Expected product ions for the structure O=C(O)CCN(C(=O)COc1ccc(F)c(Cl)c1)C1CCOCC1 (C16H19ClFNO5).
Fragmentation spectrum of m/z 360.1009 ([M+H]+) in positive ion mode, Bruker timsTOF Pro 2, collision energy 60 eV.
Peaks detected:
data = [(83.0497, 138, "C5H7O+"), (85.0652, 39, "C5H9O+"), (95.0296, 297, "C6H4F+"), (96.0372, 33, "C6H5F+"), (108.9849, 129), (110.9999, 72, "C6H4Cl+"), (112.0401, 39), (128.9910, 999, "C6H3ClF+"), (131.0065, 311, "C6H5ClF+"), (138.9947, 39, "C7H4ClO+"), (143.0066, 25, "C7H5ClF+"), (147.0022, 29, "C6H5ClFO+"), (159.0018, 764, "C7H5ClFO+")]
